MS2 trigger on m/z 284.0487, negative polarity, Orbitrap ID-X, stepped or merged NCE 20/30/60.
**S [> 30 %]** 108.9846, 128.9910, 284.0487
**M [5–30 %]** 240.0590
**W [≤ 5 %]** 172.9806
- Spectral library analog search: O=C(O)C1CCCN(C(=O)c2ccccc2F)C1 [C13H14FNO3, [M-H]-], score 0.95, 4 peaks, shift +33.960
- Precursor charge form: [M-H]-
- Mass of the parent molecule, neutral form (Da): 285.0568
- Formula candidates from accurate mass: C16H12ClNO2 (+1.1 ppm), C13H13ClFNO3 (-2.9 ppm), C8H10F3N3O5 (-4.5 ppm); 19 CHNOPSFCl formulas within 5 ppm
- Molecular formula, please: C13H13ClFNO3
- List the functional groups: carboxylic acid, amide, benzene ring, pyrrolidine, aryl fluoride, aryl chloride
- Which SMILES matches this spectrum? CC1(C(=O)O)CCN(C(=O)c2ccc(Cl)cc2F)C1
